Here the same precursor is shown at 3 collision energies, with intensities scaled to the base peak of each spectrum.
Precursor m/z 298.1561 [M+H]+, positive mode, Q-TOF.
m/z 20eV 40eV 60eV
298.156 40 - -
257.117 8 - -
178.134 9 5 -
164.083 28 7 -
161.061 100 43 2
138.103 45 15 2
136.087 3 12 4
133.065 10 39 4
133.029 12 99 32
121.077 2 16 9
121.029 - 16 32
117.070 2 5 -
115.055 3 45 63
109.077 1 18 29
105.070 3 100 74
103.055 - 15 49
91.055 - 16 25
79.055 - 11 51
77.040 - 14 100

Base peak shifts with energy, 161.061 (C10H9O2+) first, then 77.040 (C6H5+) at the top of the ramp.
Question: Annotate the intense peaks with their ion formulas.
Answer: 164.083 C8H10N3O+, 161.061 C10H9O2+, 138.103 C7H12N3+, 136.087 C7H10N3+, 133.065 C9H9O+, 133.029 C8H5O2+, 121.077 C7H9N2+, 121.029 C7H5O2+
Question: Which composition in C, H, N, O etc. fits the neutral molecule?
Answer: C17H19N3O2
Question: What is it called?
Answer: 2-{1-[2-(prop-2-en-1-yloxy)benzoyl]pyrrolidin-3-yl}-1H-imidazole
Question: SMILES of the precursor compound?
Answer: C=CCOc1ccccc1C(=O)N1CCC(c2ncc[nH]2)C1
